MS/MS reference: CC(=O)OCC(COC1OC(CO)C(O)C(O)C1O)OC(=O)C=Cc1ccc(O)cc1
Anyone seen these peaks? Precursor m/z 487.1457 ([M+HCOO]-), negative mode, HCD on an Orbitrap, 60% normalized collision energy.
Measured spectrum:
> 30 %: m/z 145.029 [C9H5O2-], 163.039 [C9H7O3-], 119.050 [C8H7O-]
5–30 %: m/z 59.013 [C2H3O2-], 117.034 [C8H5O-]
≤ 5 %: m/z 118.042 [C8H6O-]
